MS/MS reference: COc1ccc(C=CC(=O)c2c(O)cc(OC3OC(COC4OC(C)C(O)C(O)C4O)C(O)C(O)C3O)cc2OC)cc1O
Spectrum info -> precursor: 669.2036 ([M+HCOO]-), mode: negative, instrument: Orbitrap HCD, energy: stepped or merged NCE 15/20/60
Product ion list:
tall:
164.0115,315.0862,623.1963
medium:
136.0166,151.0037,152.0114,285.0397,299.0551,300.0628
short:
107.0139,108.0216,124.0165,196.0009,199.0398,241.0500,271.0603,271.0971,273.0763
